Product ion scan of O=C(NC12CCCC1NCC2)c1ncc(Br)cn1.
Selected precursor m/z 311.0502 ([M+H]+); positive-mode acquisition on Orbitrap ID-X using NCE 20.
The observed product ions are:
(110.096, 17) C7H12N+, (201.961, 6) C5H5BrN3O+, (294.024, 7) C12H13BrN3O+, (311.050, 100) C12H16BrN4O+
